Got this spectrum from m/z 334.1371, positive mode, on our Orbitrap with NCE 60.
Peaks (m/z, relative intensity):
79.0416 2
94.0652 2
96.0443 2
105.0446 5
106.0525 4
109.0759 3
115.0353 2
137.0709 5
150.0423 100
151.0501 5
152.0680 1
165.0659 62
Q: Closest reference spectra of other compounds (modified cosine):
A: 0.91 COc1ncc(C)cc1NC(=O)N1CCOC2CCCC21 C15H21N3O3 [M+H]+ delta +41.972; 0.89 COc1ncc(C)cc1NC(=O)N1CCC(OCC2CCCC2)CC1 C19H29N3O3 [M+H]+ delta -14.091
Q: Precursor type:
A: [M+H]+
Q: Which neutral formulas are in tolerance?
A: C14H18F3N3O3 (-0.6 ppm), C10H17F2N9S (+0.8 ppm), C9H24N3O8P (-0.8 ppm), C9H19ClF3N7O (+2.0 ppm); 27 CHNOPSFCl formulas within 5 ppm
Q: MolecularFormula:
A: C14H18F3N3O3
Q: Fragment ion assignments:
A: 165.0659 C8H9N2O2+, 151.0501 C7H7N2O2+, 150.0423 C7H6N2O2+, 137.0709 C7H9N2O+, 109.0759 C6H9N2+, 106.0525 C6H6N2+, 105.0446 C6H5N2+
Q: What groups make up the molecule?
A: alcohol, methoxy, urea, pyridine, piperidine, trifluoromethyl
Q: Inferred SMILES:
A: COc1ncc(C)cc1NC(=O)N1CCC(O)(C(F)(F)F)CC1
